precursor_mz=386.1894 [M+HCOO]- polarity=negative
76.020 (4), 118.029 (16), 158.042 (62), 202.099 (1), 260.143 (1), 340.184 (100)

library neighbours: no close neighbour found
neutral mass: 341.1915
formula: C17H25F2N3O2
groups: amide, secondary amine, pyridine, piperidine
smiles: CC1(C)CC(NC(=O)c2ccc(OCC(F)F)nc2)CC(C)(C)N1
name: 6-(2,2-difluoroethoxy)-N-(2,2,6,6-tetramethylpiperidin-4-yl)pyridine-3-carboxamide
instrument: Bruker timsTOF Pro 2
collision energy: 40 eV
ccs: 200.7
